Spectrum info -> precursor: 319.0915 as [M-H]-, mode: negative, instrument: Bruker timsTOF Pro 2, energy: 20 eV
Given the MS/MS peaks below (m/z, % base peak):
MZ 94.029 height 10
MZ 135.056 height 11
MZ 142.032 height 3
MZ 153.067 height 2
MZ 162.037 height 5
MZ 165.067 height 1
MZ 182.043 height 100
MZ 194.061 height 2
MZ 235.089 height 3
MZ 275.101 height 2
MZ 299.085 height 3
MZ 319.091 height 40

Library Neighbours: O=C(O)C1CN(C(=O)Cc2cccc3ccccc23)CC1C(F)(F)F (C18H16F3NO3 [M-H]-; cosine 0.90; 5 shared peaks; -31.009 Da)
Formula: C13H15F3N2O4
Fragments: 299.085 C13H13F2N2O4-; 182.043 C6H7F3NO2-; 162.037 C6H6F2NO2-; 135.056 C7H7N2O-; 94.029 C5H4NO-
Smiles: Cc1noc(C)c1CC(=O)N1CC(C(=O)O)C(C(F)(F)F)C1
Name: (3S,4S)-1-[2-(3,5-dimethyl-1,2-oxazol-4-yl)acetyl]-4-(trifluoromethyl)pyrrolidine-3-carboxylic acid
